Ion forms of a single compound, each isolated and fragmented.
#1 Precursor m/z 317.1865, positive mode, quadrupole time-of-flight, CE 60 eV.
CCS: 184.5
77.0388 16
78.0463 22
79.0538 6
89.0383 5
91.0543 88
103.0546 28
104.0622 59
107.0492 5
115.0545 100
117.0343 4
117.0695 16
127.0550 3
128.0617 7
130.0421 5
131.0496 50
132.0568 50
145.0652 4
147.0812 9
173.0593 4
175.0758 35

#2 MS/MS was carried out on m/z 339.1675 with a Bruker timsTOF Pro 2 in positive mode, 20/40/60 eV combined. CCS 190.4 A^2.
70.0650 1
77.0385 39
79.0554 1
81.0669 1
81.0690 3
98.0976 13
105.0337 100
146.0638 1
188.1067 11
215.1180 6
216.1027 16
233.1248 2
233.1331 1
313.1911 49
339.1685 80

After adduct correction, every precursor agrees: 316.1792 from 317.1865 as [M+H]+; 316.1783 from 339.1675 as [M+Na]+.
{"formula": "C18H24N2O3", "fragments": "from the [M+H]+ precursor, 132.0568 C9H8O+, 131.0496 C9H7O+, 115.0545 C9H7+, 104.0622 C8H8+, 91.0543 C7H7+", "smiles": "C1CC(NC(=O)c2ccc(OC)c(C3CC3)c2)C(C)(C)NC1=O"}
